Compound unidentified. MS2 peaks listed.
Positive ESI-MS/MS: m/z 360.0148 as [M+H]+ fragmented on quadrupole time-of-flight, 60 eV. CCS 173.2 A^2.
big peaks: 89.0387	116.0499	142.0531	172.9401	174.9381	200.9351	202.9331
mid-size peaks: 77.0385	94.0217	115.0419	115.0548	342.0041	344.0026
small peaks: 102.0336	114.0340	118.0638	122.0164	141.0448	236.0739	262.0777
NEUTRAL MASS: 359.0070
PRECURSOR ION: C16H12BrFN3O+
FRAGMENTS: 200.9351 C7H3BrFO+; 172.9401 C6H3BrF+; 142.0531 C9H6N2+
DIAGNOSTIC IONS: 77.0385 = phenyl
FORMULA: C16H11BrFN3O
RDBE: 12
GROUPS: amide; benzene ring; pyrazole; aryl fluoride; aryl bromide
SMILES: O=C(Nc1ccn(-c2ccccc2)n1)c1c(F)cccc1Br
NAME: 2-bromo-6-fluoro-N-(1-phenyl-1H-pyrazol-3-yl)benzamide
